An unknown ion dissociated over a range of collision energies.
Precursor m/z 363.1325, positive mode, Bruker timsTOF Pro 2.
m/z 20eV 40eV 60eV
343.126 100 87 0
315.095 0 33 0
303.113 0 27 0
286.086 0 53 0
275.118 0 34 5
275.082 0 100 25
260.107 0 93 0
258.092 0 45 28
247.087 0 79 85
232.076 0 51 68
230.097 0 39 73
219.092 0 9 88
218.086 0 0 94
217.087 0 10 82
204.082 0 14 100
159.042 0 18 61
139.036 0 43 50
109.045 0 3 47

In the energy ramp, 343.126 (C19H17F2N2O2+) starts as the base peak and 204.082 (C12H11FNO+) ends as it.
- How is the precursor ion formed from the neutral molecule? [M+H]+
- State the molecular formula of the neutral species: C19H17F3N2O2
- Best-matching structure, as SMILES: NC(=O)c1cccc2c1CCCN2C(=O)Cc1ccccc1C(F)(F)F
